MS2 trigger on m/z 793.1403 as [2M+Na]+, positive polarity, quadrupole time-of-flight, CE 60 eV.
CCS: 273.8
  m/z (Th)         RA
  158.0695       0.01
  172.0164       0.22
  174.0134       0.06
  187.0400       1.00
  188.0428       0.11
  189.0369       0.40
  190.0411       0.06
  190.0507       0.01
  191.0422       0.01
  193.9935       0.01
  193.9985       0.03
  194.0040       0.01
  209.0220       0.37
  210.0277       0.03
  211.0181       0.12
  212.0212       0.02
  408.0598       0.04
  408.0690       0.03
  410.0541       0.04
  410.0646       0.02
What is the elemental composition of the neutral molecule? C17H20ClNO5S
Precursor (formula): C34H40Cl2N2NaO10S2+
Peak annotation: 193.9985 C7H6ClNNaO2+; 172.0164 C7H7ClNO2+
Structure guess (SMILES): COc1cc(NS(=O)(=O)c2ccc(OC)c(C)c2C)c(OC)cc1Cl
